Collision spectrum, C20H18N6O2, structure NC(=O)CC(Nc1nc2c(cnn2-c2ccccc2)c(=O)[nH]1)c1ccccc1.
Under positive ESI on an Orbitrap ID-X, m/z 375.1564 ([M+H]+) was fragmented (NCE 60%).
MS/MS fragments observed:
Ion m/z = 79.0542 103.0542 105.0698 106.0651 131.0492 186.0664 211.0619 228.0883
Relative intensity = 155 111 536 1000 104 169 266 111
assignment = [C6H7+] [C8H7+] [C8H9+] [C7H8N+] [C9H7O+] - [C11H7N4O+] [C11H10N5O+]
